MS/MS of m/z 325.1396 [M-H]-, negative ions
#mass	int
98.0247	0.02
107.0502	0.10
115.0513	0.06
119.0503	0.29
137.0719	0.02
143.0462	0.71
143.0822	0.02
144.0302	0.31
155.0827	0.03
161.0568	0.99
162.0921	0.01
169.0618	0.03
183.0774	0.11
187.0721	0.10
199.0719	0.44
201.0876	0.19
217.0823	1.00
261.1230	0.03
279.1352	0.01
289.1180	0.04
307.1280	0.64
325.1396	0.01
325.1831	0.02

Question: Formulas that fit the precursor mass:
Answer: C9H23FN8S2 (-0.7 ppm), C15H22N2O6 (-2.8 ppm), C11H18F4N6O (-2.9 ppm); 21 CHNOPSFCl formulas within 5 ppm
Question: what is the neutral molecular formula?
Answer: C15H22N2O6
Question: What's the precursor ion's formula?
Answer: C15H21N2O6-
Question: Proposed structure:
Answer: CC(NC(=O)C(N)CC(O)C(=O)O)C(O)C12CC1CC=CC2=O
Question: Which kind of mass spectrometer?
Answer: Orbitrap ID-X
Question: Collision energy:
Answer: 20% (normalized)
